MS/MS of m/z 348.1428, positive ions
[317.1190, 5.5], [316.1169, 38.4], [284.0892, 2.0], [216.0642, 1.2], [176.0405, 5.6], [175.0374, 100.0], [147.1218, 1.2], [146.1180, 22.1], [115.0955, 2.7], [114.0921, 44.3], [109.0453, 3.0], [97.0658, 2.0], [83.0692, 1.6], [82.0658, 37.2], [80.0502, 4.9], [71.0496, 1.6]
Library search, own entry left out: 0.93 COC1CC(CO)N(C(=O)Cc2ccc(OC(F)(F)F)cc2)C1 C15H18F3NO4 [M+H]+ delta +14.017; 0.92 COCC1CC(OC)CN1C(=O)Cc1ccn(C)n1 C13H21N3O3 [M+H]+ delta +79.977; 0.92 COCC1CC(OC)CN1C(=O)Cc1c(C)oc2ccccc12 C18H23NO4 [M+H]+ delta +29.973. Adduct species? [M+H]+. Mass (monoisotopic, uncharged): 347.1344. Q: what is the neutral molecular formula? C16H20F3NO4. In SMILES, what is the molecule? FC(F)(F)Oc1ccc(CC(=O)N2CC(OC)CC2COC)cc1. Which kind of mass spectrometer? Bruker timsTOF Pro 2. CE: 40 eV. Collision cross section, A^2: 174.1.
